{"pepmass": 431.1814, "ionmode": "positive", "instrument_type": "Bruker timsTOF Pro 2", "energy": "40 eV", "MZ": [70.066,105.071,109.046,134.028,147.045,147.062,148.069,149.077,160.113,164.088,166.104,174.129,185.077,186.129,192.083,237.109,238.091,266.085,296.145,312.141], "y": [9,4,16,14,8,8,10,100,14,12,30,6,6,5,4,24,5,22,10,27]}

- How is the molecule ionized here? [M+H]+
- Formula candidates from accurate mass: C23H27FN2O3S (+3.4 ppm), C19H30N2O7S (-7.6 ppm), C19H29ClFN4O2P (+9.4 ppm); 172 CHNOPSFCl formulas within 10 ppm
- Molecular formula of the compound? C23H27FN2O3S
- Compound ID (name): 1-[2-(4-fluorophenyl)pyrrolidin-1-yl]-3-[4-(pyrrolidine-1-sulfonyl)phenyl]propan-1-one
- Top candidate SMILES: O=C(CCc1ccc(S(=O)(=O)N2CCCC2)cc1)N1CCCC1c1ccc(F)cc1
